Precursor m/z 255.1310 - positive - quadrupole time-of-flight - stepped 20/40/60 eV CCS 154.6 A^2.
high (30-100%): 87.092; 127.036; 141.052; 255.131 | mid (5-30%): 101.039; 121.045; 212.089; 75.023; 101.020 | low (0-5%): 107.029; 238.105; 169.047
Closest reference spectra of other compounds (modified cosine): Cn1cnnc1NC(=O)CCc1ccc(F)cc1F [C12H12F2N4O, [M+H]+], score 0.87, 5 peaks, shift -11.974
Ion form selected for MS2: [M+H]+
Which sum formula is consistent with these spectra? C13H16F2N2O
Major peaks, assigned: 141.052 C8H7F2+; 127.036 C7H5F2+; 87.092 C4H11N2+
In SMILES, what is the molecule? O=C(CCc1ccc(F)cc1F)N1CCNCC1
